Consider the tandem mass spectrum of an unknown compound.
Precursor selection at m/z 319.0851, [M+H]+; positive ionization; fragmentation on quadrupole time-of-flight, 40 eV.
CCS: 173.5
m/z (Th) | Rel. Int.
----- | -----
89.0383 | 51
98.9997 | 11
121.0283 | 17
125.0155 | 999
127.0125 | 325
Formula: C16H15ClN2O3
Smiles: c1ccc(OCC(=O)NCc2cccc(Cl)c2)c(C(N)=O)c1
